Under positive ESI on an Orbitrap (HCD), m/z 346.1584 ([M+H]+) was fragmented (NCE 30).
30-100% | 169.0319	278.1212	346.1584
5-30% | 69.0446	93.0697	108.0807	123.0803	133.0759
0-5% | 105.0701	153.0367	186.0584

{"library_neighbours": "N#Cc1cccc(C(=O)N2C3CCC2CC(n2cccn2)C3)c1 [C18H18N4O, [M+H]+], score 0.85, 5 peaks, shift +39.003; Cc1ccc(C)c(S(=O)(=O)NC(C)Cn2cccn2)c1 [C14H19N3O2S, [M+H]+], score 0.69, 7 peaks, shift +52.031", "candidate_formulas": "C18H23N3O2S (+0.1 ppm), C13H26F2NO5P (-1.6 ppm), C10H27N5O4S2 (+2.0 ppm); 29 CHNOPSFCl formulas within 5 ppm", "formula": "C18H23N3O2S", "smiles": "Cc1ccc(S(=O)(=O)N2C3CCC2CC(n2ccnc2)C3)c(C)c1"}
